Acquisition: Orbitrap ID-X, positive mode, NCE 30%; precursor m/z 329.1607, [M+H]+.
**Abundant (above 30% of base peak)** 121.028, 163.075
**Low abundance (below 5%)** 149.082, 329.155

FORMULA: C17H20N4O3
PRECURSOR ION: C17H21N4O3+
FRAGMENTS: 163.075 C10H11O2+, 149.082 C7H9N4+, 121.028 C7H5O2+
SMILES: C(C)(C)Oc1ccc(C(=O)NCCNC(=O)c2cnccn2)cc1
